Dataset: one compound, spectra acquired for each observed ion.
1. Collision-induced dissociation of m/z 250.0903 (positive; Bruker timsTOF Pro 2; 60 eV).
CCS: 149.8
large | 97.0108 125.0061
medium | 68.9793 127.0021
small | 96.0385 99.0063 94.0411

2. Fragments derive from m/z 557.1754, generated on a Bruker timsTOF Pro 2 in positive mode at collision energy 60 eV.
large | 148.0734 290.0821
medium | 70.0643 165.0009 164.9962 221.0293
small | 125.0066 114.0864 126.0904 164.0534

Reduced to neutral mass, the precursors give 267.0936 from 250.0903 as [M+H-H2O]+; 267.0931 from 557.1754 as [2M+Na]+.
- what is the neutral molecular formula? C13H17NO3S
- Key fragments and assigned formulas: from the [2M+Na]+ precursor, 290.0821 C13H17NNaO3S+; 148.0734 C7H11NNaO+; 126.0904 C7H12NO+; 125.0066 C6H5OS+; 70.0643 C4H8N+
- 2D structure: Cc1cscc1C(=O)N(CC(C)C(=O)O)C1CC1
